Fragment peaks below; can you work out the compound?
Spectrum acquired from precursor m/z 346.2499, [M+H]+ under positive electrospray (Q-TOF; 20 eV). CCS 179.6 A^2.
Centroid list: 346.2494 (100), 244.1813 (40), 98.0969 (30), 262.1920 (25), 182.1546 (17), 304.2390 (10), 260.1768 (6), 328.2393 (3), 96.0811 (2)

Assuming [M+H]+, subtracting the adduct gives 346.2499 - 1.0073 = 345.2426 Da for the neutral.
Mass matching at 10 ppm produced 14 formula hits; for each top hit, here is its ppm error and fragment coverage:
C18H36NO3P -1.9 ppm, 100%
C19H36ClNO2 -2.4 ppm, 100%
C20H31N3O2 +2.9 ppm, 100%
Equal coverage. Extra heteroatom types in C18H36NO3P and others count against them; C20H31N3O2 stands (+2.9 ppm, RDBE 7).
Observed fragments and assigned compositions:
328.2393 C20H30N3O+, loss of water (H2O)
304.2390 C18H30N3O+, loss of ketene (C2H2O)
262.1920 C15H24N3O+, loss of C5H8O
260.1768 C15H22N3O+, loss of C5H10O
244.1813 C15H22N3+, loss of C5H10O2
182.1546 C11H20NO+, loss of C9H12N2O
98.0969 C6H12N+, loss of C14H20N2O2
Proposed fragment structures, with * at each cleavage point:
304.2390 *Nc1cc(NCC2CCN(C(=O)C(C)(C)C)CC2)ccc1C
262.1920 *N1CCC(CNc2ccc(C)c(NC(C)=O)c2)CC1
260.1768 *N1CCC(CNc2ccc(C)c(NC(C)=O)c2)CC1
182.1546 *CC1CCN(C(=O)C(C)(C)C)CC1
Spectrum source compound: CC(=O)Nc1cc(NCC2CCN(C(=O)C(C)(C)C)CC2)ccc1C, C20H31N3O2.
